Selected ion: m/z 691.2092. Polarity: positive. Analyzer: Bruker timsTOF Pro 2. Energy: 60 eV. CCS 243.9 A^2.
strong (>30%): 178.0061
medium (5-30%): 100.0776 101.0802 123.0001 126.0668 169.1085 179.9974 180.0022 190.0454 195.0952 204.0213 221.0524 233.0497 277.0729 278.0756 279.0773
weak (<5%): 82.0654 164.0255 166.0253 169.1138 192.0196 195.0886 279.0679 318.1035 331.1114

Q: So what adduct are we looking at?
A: [2M+H]+
Q: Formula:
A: C16H16ClN5O2
Q: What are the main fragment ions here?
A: 204.0213 C11H7ClNO+, 178.0061 C9H5ClNO+, 169.1085 C7H13N4O+, 126.0668 C5H8N3O+, 100.0776 C5H10NO+, 82.0654 C5H8N+
Q: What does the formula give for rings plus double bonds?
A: 11
Q: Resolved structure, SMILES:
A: O=C(c1cc2cc(Cl)ccc2[nH]1)N1CCOC(Cn2ccnn2)C1
